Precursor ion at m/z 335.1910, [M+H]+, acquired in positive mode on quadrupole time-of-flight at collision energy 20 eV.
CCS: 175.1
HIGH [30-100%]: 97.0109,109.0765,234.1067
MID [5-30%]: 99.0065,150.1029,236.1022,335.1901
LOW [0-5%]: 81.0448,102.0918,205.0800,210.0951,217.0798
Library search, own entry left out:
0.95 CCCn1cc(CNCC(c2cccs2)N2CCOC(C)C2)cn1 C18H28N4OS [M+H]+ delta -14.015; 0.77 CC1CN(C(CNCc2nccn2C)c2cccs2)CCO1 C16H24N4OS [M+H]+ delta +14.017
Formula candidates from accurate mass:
C11H25F3N4O4 (+2.8 ppm), C17H26N4OS (+3.0 ppm), C9H22F4N8O (-4.6 ppm), C14H22N8O2 (-8.5 ppm); 29 CHNOPSFCl formulas within 10 ppm
From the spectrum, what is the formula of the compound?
C17H26N4OS
RDB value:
7
Any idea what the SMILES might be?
CCn1cc(CNCC(c2cccs2)N2CCOC(C)C2)cn1
